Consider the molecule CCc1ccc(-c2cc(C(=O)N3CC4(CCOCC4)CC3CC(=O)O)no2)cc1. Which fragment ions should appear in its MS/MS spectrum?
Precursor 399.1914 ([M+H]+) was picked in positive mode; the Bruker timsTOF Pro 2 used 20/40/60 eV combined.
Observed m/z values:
79.0545 | 2.9 <C6H7+>; 91.0543 | 2.7 <C7H7+>; 93.0702 | 2.8 <C7H9+>; 94.0653 | 2.3 <C6H8N+>; 105.0700 | 8.0 <C8H9+>; 115.0546 | 3.8 <C9H7+>; 116.0497 | 2.4 <C8H6N+>; 117.0703 | 8.7 <C9H9+>; 133.0653 | 54.5 <C9H9O+>; 140.1072 | 4.4 <C8H14NO+>; 144.0811 | 5.5 <C10H10N+>; 156.0808 | 9.4 <C11H10N+>; 172.0760 | 2.8 <C11H10NO+>; 184.0971 | 4.7 <C9H14NO3+>; 200.0714 | 82.8 <C12H10NO2+>; 293.1287 | 3.3 <C18H17N2O2+>; 311.1753 | 2.3 <C19H23N2O2+>; 339.1706 | 100.0 <C20H23N2O3+>; 381.1809 | 41.9 <C22H25N2O4+>; 399.1913 | 31.0 <C22H27N2O5+>
Collision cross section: 204.0
